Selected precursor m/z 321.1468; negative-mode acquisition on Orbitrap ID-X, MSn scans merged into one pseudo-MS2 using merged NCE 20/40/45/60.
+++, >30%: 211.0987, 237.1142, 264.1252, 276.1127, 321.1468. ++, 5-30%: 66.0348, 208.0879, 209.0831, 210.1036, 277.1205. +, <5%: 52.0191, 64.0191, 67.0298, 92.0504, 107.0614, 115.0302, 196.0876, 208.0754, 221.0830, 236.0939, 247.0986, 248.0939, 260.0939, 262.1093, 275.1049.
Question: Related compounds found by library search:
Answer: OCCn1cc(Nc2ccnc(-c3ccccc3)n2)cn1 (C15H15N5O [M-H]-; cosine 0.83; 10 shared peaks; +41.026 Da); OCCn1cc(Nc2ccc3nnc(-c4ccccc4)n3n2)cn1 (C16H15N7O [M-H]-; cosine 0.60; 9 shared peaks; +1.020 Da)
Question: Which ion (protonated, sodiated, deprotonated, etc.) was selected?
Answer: [M-H]-
Question: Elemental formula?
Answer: C17H18N6O
Question: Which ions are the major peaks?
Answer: 277.1205 C15H13N6-, 275.1049 C15H11N6-, 211.0987 C12H11N4-, 209.0831 C12H9N4-, 66.0348 C4H4N-
Question: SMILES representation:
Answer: OCCn1cc(Nc2nc(-c3cccnc3)nc3c2CCC3)cn1
